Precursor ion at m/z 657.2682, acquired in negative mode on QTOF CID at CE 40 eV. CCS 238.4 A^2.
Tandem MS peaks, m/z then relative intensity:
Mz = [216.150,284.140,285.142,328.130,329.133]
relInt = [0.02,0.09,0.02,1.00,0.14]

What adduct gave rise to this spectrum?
[2M-H]-
Suggest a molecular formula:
C17H19N3O4
Precursor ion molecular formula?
C34H37N6O8-
Fragmentation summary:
328.130 C17H18N3O4-, 284.140 C16H18N3O2-
Chemical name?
3-(1-{4-oxo-4H-pyrido[1,2-a]pyrimidine-3-carbonyl}piperidin-3-yl)propanoic acid
Which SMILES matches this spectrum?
O=C(O)CCC1CCCN(C(=O)c2cnc3ccccn3c2=O)C1
